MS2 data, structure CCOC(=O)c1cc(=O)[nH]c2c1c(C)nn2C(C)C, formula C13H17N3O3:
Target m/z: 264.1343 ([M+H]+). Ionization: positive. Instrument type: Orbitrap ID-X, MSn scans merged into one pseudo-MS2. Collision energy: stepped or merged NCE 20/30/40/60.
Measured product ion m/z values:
MZ=54.0338 | relInt=7; MZ=64.0181 | relInt=2; MZ=65.0385 | relInt=5; MZ=78.0337 | relInt=7; MZ=91.0290 | relInt=3; MZ=92.0493 | relInt=2; MZ=93.0446 | relInt=3; MZ=105.0446 | relInt=8; MZ=120.0555 | relInt=11 | annotation=C6H6N3+; MZ=122.0711 | relInt=4 | annotation=C6H8N3+; MZ=124.0504 | relInt=3; MZ=132.0555 | relInt=4 | annotation=C7H6N3+; MZ=134.0348 | relInt=4; MZ=148.0504 | relInt=4 | annotation=C7H6N3O+; MZ=150.0660 | relInt=3 | annotation=C7H8N3O+; MZ=176.0454 | relInt=2 | annotation=C8H6N3O2+; MZ=194.0559 | relInt=100 | annotation=C8H8N3O3+; MZ=222.0873 | relInt=65 | annotation=C10H12N3O3+; MZ=236.1029 | relInt=7 | annotation=C11H14N3O3+; MZ=264.1340 | relInt=57 | annotation=C13H18N3O3+
